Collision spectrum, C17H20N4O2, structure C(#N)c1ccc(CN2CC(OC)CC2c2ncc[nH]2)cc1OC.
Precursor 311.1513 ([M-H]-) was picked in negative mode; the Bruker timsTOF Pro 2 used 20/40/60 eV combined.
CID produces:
above 30% of base peak: m/z 311.152 [C17H19N4O2-], 143.025 [C8H3N2O-], 279.125 [C16H15N4O-]
5-30%: m/z 183.057 [C11H7N2O-], 199.088 [C12H11N2O-], 131.038, 117.022, 119.062 [C7H7N2-], 184.064 [C11H8N2O-], 197.072 [C12H9N2O-], 156.045 [C10H6NO-], 117.046 [C7H5N2-], 93.046 [C5H5N2-], 157.041 [C9H5N2O-]
below 5%: m/z 182.048 [C11H6N2O-], 169.040
CCS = 175.6
